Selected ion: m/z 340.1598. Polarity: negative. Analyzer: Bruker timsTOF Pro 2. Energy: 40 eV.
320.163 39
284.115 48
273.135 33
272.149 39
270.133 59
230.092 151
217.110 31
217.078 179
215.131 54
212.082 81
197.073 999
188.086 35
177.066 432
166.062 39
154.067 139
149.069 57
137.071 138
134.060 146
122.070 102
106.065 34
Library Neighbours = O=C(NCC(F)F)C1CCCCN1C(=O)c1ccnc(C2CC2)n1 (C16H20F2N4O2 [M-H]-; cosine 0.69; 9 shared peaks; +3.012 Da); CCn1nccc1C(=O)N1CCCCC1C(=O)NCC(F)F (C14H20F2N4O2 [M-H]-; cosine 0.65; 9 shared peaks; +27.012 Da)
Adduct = [M-H]-
Formula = C15H21F2N5O2
Fragments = 230.092 C12H12N3O2-; 197.073 C9H10FN2O2-; 177.066 C9H9N2O2-
Groups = amide, piperidine
Smiles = CN(C)c1cnc(C(=O)N2CCCCC2C(=O)NCC(F)F)cn1
